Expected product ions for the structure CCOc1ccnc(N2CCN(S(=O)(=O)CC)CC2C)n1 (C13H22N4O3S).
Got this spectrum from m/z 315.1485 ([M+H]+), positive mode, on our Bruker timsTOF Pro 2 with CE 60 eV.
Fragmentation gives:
# MAJOR (> 30 %)
152.0821 [C7H10N3O+] / 138.0664 [C6H8N3O+] / 124.0508 [C5H6N3O+] / 112.0508 / 95.0242 [C4H3N2O+]
# MODERATE (5–30 %)
164.0826 [C8H10N3O+] / 150.0664 [C7H8N3O+] / 136.0509 [C6H6N3O+] / 96.0444 / 96.0316 [C4H4N2O+] / 70.0290 / 68.0497 [C4H6N+]
Ion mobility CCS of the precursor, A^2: 167.1
